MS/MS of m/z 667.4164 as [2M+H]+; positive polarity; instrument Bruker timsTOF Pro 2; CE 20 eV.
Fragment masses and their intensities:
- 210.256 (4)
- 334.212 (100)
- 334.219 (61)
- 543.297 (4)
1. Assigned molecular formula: C18H27N3O3
2. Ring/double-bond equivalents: 7
